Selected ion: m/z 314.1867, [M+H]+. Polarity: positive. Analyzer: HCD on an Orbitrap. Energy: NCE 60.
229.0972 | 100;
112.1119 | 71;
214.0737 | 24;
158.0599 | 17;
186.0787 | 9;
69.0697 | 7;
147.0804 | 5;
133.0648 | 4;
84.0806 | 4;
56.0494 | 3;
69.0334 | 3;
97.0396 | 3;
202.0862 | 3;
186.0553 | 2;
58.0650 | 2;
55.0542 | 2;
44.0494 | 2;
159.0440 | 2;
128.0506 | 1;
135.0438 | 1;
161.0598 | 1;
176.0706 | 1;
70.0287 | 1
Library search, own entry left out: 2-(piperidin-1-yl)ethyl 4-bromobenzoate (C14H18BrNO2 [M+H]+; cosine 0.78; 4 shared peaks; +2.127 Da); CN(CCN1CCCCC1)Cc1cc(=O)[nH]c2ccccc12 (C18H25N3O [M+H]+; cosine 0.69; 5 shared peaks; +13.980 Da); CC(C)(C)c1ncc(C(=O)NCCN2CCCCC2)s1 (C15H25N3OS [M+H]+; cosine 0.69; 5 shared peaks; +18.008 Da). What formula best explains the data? C18H23N3O2. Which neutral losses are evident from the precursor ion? C5H11N (piperidine) to 229.0972. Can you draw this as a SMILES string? c1(=O)cc(-c2ccc(OC)cc2)ncn1CCN1CCCCC1.
